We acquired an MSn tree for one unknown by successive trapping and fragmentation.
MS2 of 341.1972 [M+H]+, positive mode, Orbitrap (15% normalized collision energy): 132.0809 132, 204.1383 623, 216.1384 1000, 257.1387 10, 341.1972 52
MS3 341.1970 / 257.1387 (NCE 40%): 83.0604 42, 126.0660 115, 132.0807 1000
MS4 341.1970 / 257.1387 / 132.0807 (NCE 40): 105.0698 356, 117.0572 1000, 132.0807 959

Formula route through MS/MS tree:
C19H25N4O2+, minus C5H8O gives C14H17N4O+, minus C5H7N3O gives C9H10N+
Which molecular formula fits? C19H24N4O2
Output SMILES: CC(C)CC(=O)N1CCc2cc(CNC(=O)c3ccnn3C)ccc21
Name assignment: 1-METHYL-N-{[1-(3-METHYLBUTANOYL)-2,3-DIHYDRO-1H-INDOL-5-YL]METHYL}-1H-PYRAZOLE-5-CARBOXAMIDE
